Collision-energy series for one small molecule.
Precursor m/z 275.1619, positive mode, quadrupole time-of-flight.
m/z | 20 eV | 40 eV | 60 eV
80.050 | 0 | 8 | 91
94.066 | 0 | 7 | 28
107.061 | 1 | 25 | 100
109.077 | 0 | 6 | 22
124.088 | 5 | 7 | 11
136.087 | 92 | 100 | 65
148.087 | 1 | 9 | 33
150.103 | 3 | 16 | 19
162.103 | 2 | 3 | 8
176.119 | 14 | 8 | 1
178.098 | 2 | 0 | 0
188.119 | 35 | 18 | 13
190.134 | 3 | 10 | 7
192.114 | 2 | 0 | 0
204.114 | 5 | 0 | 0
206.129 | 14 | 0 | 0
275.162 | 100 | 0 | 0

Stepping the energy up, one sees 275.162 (C13H19N6O+) lose its lead to 107.061 (C6H7N2+).
{"adduct": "[M+H]+", "formula": "C13H18N6O", "smiles": "Cc1cnc(N2CCC(O)(Cn3ccnn3)C2)nc1C", "name": "1-(4,5-dimethylpyrimidin-2-yl)-3-[(1H-1,2,3-triazol-1-yl)methyl]pyrrolidin-3-ol"}
